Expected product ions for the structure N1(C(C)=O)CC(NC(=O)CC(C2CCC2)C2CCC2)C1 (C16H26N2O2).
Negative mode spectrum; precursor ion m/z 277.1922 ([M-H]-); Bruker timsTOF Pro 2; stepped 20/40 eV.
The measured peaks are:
• 277.192 → 100 (C16H25N2O2-)
• 235.181 → 46 (C14H23N2O-)
• 206.155 → 52 (C13H20NO-)
• 180.140 → 45 (C11H18NO-)
• 163.113 → 9 (C11H15O-)
• 84.046 → 5 (C4H6NO-)
CCS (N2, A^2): 174.9
